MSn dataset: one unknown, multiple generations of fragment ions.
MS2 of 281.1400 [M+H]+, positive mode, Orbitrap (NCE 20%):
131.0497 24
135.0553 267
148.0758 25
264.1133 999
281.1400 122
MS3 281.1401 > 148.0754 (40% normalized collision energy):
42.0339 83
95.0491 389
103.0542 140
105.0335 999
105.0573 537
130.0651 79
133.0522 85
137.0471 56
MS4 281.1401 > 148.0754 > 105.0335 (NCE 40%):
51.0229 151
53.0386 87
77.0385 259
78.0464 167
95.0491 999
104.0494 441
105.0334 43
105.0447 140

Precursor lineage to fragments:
C16H17N4O+ -(C7H7N3)-> C9H10NO+ -(C2H5N)-> C7H5O+
Neutral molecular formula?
C16H16N4O
Predicted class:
Pyrrolopyridines
Best-matching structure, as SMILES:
CC(N)c1ccc(C(=O)Nc2ccnc3[nH]ccc23)cc1
